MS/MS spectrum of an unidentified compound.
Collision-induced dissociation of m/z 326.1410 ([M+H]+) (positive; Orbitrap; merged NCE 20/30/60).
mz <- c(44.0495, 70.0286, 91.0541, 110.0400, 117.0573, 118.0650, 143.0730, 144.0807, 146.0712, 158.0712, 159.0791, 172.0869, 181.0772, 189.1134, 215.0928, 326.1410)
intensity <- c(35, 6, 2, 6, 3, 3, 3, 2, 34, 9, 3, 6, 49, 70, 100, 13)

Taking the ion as [M+H]+, the neutral mass is 326.1410 - 1.0073 = 325.1337 Da.
Taking C17H16FN5O from the 19 candidates at 5 ppm (-0.5 ppm error, RDBE 12).
Observed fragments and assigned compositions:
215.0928 C11H11N4O+, loss of C6H6FN
189.1134 C10H13N4+, loss of C7H4FNO
181.0772 C9H10FN2O+, loss of C8H7N3
146.0712 C8H8N3+, loss of C9H9FN2O
44.0495 C2H6N+, loss of C15H11FN4O
Proposed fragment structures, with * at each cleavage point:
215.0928 *C(=O)NCCn1ccc(-c2ccccn2)n1
189.1134 *NCCn1ccc(-c2ccccn2)n1
181.0772 *CCNC(=O)Nc1ccc(F)cc1
146.0712 *n1ccc(-c2ccccn2)n1
Solution: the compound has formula C17H16FN5O and SMILES O=C(NCCn1ccc(-c2ccccn2)n1)Nc1ccc(F)cc1.
